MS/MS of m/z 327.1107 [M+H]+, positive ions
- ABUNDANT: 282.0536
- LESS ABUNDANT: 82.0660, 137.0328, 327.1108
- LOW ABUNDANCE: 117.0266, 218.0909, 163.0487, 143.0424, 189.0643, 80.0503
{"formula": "C11H17F3N4O2S", "rdbe": "4", "smiles": "CN(C)S(=O)(=O)N1CCC(c2nc(C(F)(F)F)c[nH]2)CC1", "name": "N,N-dimethyl-4-[4-(trifluoromethyl)-1H-imidazol-2-yl]piperidine-1-sulfonamide", "instrument": "Bruker timsTOF Pro 2", "collision_energy": "stepped 20/40/60 eV"}
